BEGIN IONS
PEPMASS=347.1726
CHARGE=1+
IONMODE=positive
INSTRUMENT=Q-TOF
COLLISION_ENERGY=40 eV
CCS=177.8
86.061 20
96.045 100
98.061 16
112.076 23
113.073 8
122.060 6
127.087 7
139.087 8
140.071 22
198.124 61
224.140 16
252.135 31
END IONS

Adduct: [M+H]+
Neutral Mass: 346.1641
Formula: C17H22N4O4
Smiles: CC(Oc1cccnc1)C(=O)N1CCOC(c2nnc(C(C)C)o2)C1
